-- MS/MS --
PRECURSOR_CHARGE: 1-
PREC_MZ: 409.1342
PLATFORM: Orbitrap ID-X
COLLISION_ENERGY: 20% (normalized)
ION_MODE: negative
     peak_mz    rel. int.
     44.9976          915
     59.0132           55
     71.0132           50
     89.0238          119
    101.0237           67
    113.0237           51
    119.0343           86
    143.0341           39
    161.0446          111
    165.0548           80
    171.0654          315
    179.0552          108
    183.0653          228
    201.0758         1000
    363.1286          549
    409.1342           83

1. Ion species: [M+HCOO]-
2. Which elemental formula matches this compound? C15H24O10
3. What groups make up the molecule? alcohol; glycoside; epoxide
4. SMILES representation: OCC1OC(OC2OCCC3C(O)C4OC4(CO)C23)C(O)C(O)C1O
5. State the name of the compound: Dihydrocatalpol
